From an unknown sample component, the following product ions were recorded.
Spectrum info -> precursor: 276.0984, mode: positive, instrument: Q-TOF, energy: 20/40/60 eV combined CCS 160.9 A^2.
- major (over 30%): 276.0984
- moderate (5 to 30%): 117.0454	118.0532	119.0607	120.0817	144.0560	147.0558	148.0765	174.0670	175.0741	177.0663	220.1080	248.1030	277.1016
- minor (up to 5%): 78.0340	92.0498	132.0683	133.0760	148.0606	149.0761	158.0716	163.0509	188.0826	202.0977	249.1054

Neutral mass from [M+H]+: 276.0984 - 1.0073 = 275.0911 Da.
30 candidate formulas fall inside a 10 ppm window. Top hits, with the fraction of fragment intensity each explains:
C6H19ClN5O3P -1.0 ppm, 74%
C13H13N3O4 +1.9 ppm, 89%
C11H15F2N3OS +2.7 ppm, 71%
C11H10FN7O -7.1 ppm, 72%
m/z 220.1080: C11H14N3O2+ (C13H13N3O4); unassigned (C6H19ClN5O3P).
The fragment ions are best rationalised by C13H13N3O4 (delta +1.9 ppm, RDBE 9).
Observed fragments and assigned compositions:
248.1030 C12H14N3O3+, loss of carbon monoxide (CO)
220.1080 C11H14N3O2+, loss of C2O2
174.0670 C9H8N3O+, loss of C4H6O3
147.0558 C8H7N2O+, loss of C5H7NO3
144.0560 C8H6N3+, loss of C5H8O4
119.0607 C7H7N2+, loss of C6H7NO4
118.0532 C7H6N2+, loss of C6H8NO4
117.0454 C7H5N2+, loss of C6H9NO4
78.0340 C5H4N+, loss of C8H10N2O4
Hence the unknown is C1C(C(=O)O)OCCN1C(=O)c1ccc2nccn2c1, corresponding to C13H13N3O4.
